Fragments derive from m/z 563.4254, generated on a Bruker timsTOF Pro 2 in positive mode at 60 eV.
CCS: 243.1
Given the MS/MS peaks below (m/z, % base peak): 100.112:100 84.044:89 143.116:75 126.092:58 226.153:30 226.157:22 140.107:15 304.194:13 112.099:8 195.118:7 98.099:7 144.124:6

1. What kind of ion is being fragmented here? [2M+H]+
2. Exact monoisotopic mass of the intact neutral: 281.2103
3. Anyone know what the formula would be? C15H27N3O2
4. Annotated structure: C=C(C)CN(CC)C(=O)NC1CC(=O)N(C(C)(C)C)C1
